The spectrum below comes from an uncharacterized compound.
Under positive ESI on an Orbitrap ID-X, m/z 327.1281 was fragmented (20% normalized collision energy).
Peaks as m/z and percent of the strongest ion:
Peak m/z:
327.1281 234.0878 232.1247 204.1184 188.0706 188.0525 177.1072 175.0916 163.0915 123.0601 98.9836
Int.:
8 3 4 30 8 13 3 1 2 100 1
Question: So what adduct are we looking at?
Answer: [M+H]+
Question: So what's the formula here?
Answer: C14H19FN4O2S
Question: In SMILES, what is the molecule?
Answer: Cc1cc(F)ccc1Cn1cc(C(C)(C)NS(C)(=O)=O)nn1
